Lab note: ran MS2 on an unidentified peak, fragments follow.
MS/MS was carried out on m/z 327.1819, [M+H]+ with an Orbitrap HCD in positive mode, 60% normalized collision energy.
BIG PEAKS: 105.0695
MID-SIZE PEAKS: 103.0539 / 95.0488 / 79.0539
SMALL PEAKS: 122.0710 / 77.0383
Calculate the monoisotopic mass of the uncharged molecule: 326.1743. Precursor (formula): C18H23N4O2+. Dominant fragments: 105.0695 C8H9+, 103.0539 C8H7+, 79.0539 C6H7+. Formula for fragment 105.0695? C8H9+. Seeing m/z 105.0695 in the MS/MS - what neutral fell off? C10H14N4O2. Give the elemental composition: C18H22N4O2. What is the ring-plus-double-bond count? 10. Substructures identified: amide; aniline nitrogen; benzene ring; morpholine; pyrimidine. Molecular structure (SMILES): Cc1ccccc1CN(C)C(=O)c1ccnc(N2CCOCC2)n1.
